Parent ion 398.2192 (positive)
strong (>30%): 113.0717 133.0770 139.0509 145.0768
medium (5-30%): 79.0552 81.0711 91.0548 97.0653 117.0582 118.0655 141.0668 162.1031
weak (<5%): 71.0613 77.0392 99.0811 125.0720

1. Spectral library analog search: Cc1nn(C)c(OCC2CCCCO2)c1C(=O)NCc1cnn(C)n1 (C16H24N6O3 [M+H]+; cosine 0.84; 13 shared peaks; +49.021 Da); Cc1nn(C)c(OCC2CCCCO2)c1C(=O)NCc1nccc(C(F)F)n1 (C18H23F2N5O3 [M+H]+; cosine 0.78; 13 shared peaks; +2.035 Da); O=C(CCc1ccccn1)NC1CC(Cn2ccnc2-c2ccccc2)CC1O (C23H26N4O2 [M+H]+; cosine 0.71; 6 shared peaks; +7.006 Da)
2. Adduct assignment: [M+H]+
3. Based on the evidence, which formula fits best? C21H27N5O3
4. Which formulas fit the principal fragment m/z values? 145.0768 C9H9N2+; 139.0509 C6H7N2O2+; 113.0717 C5H9N2O+
5. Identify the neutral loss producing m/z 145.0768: C12H19N3O3
6. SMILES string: Cc1nn(C)c(OCC2CCCCO2)c1C(=O)NCCc1ccc2cn[nH]c2c1
7. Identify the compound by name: N-[2-(1H-indazol-6-yl)ethyl]-1,3-dimethyl-5-[(oxan-2-yl)methoxy]-1H-pyrazole-4-carboxamide
8. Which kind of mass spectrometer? Bruker timsTOF Pro 2
9. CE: 60 eV
10. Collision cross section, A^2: 194.3
